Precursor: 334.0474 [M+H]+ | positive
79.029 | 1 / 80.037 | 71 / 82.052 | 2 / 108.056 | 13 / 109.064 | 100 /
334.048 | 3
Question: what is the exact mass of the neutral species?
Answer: 333.0395
Question: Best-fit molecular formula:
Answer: C12H10F3N3O3S
Question: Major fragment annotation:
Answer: 80.037 C4H4N2+
Question: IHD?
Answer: 8
Question: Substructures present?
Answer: sulfonamide; benzene ring; trifluoromethyl
Question: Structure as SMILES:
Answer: CN(c1cnccn1)S(=O)(=O)c1cccc(OC(F)(F)F)c1
Question: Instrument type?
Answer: Bruker timsTOF Pro 2
Question: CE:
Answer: 40 eV
Question: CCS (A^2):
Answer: 167.8
